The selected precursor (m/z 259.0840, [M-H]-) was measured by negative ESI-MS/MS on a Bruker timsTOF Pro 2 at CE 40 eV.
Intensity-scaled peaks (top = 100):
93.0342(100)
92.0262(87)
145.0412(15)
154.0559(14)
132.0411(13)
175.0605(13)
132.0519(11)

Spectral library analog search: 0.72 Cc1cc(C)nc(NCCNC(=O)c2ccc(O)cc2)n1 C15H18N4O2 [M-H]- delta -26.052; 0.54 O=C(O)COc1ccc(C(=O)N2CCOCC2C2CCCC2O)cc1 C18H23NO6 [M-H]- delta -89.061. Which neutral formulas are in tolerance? C12H12N4O3 (+1.3 ppm), C7H15F3N4OS (-2.3 ppm), C9H16ClF3N2O (+3.7 ppm), C7H13ClN8O (+4.6 ppm); 23 CHNOPSFCl formulas within 10 ppm. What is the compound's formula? C12H12N4O3. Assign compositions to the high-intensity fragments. 93.0342 C6H5O-; 92.0262 C4H2N3-. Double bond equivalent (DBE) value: 9. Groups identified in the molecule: carboxylic acid; benzene ring. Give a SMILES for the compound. O=C(O)c1cccc(OCc2nnnn2C2CC2)c1.
